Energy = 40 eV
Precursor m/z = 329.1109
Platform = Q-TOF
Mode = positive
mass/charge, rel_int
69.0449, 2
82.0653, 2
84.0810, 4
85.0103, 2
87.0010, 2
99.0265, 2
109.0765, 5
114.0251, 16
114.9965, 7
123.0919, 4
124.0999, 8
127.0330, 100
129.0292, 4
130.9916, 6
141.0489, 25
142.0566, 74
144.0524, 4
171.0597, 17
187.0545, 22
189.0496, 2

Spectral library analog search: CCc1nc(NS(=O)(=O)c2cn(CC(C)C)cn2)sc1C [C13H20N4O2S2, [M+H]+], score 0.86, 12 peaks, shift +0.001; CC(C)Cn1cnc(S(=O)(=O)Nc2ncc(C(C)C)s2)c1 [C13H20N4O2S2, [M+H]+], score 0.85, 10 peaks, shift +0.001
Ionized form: [M+H]+
Give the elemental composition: C13H20N4O2S2
Q: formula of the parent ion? C13H21N4O2S2+
Structure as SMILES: CC(C)Cn1cnc(S(=O)(=O)Nc2nc(C(C)C)cs2)c1
